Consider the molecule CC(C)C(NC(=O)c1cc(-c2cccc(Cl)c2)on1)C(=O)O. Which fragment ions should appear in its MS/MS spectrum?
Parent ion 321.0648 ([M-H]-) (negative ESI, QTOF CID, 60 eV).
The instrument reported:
65.9987|61
114.0351|11
135.9959|60
142.0297|35
178.0058|100
